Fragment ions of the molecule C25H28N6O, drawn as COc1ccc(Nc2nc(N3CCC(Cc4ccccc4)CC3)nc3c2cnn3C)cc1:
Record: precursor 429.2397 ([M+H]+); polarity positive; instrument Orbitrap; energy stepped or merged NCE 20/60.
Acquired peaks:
91.054  11 = C7H7+; 117.069  5 = C9H9+; 129.069  3 = C10H9+; 131.085  2 = C10H11+; 229.108  5; 254.103  25 = C13H12N5O+; 269.114  6 = C13H13N6O+; 271.130  4 = C13H15N6O+; 283.130  26 = C14H15N6O+; 284.137  2 = C14H16N6O+; 295.130  2 = C15H15N6O+; 297.146  9 = C15H17N6O+; 309.146  6 = C16H17N6O+; 323.162  3 = C17H19N6O+; 335.162  2 = C18H19N6O+; 429.240  100 = C25H29N6O+
